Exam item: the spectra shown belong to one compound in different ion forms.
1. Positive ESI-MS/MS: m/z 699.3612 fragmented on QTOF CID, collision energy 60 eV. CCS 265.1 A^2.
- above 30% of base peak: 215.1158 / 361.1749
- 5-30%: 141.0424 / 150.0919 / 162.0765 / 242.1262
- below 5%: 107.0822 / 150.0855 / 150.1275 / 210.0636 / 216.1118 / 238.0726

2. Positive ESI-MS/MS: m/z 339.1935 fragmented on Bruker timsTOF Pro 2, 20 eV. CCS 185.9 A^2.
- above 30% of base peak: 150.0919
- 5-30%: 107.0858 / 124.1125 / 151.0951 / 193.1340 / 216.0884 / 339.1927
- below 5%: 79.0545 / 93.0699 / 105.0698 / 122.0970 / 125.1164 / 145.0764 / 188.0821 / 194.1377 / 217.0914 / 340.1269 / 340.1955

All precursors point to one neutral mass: 338.1860 from 699.3612 as [2M+Na]+; 338.1862 from 339.1935 as [M+H]+.
{"formula": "C18H22N6O", "fragments": "from the [M+H]+ precursor, 216.0884 C10H10N5O+, 193.1340 C11H17N2O+, 150.0919 C9H12NO+, 124.1125 C8H14N+, 107.0858 C8H11+", "smiles": "CC(NC(=O)N1CC2CC=CCC2C1)c1nnnn1-c1ccccc1"}
